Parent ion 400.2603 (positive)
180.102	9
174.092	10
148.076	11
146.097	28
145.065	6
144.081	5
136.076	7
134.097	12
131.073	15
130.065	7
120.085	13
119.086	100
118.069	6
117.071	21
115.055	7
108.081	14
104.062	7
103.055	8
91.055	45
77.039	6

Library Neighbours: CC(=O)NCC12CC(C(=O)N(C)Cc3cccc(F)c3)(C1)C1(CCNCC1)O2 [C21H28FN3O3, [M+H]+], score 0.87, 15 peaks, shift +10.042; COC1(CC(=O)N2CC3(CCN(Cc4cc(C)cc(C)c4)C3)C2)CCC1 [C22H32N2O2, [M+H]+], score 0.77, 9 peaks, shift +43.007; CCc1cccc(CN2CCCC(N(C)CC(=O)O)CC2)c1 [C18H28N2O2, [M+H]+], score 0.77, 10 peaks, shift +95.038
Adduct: [M+H]+
Candidate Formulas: C18H36F3N3OS (-0.2 ppm), C23H33N3O3 (+2.1 ppm), C13H31F2N9O3 (+3.1 ppm), C18H33F4N3O2 (+5.3 ppm), C28H33NO (-8.0 ppm); 46 CHNOPSFCl formulas within 10 ppm
Formula: C23H33N3O3
Smiles: C(C)c1ccc(CN(C)C(=O)C23CC(CNC(C)=O)(C2)OC32CCNCC2)cc1
Instrument: Bruker timsTOF Pro 2
Collision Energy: 60 eV
Ccs: 201.2
